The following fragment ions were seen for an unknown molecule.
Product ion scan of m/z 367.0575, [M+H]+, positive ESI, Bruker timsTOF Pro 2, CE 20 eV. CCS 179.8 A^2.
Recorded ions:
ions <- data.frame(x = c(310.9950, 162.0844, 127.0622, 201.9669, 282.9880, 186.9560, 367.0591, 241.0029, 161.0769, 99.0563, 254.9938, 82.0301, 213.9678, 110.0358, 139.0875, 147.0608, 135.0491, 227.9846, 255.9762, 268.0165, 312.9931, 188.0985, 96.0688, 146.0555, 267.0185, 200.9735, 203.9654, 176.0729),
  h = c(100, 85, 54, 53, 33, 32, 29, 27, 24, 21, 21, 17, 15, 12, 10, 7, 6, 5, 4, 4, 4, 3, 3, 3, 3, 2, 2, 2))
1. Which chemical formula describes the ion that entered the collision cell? C15H17BrFN4O+
2. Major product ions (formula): 310.9950 C11H9BrFN4O+, 201.9669 C7H6BrFN+, 186.9560 C7H5BrF+, 162.0844 C11H11F+, 127.0622 C4H7N4O+
3. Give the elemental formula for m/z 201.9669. C7H6BrFN+
4. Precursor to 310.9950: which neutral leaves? C4H8
5. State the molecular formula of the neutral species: C15H16BrFN4O
6. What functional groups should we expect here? amide; benzene ring; aryl fluoride; aryl bromide
7. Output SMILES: Cc1n[nH]nc1C(=O)NC(CC1CC1)c1cc(F)cc(Br)c1
